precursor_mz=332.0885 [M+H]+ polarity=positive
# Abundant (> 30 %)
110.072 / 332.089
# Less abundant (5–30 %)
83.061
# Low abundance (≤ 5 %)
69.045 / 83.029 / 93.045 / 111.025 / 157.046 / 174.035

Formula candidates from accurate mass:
C13H15F2N3O3S (+3.0 ppm), C17H18NO2PS (+4.9 ppm), C7H16Cl2FN9O (-8.1 ppm); 73 CHNOPSFCl formulas within 10 ppm
Elemental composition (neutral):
C13H15F2N3O3S
Connectivity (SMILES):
Cc1cc(NS(=O)(=O)c2ccc(OCC(F)F)cc2)n(C)n1
Instrument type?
Bruker timsTOF Pro 2
Which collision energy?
stepped 20/40/60 eV
CCS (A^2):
176.2
